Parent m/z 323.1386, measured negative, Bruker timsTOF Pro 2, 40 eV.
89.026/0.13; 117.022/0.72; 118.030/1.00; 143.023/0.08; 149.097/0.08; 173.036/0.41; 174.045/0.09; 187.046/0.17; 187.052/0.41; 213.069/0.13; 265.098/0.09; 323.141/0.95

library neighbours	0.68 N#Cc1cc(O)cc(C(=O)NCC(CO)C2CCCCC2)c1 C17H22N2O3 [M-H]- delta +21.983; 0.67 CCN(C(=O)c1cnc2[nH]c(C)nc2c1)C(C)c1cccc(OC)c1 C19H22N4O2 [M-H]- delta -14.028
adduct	[M-H]-
formula	C19H20N2O3
fragments	265.098 C16H13N2O2-; 187.052 C10H7N2O2-; 173.036 C9H5N2O2-; 118.030 C7H4NO-; 117.022 C7H3NO-
rdbe	11
smiles	CCc1ccc(C2CCCCN2C(=O)c2ccc(C#N)c(O)c2)o1
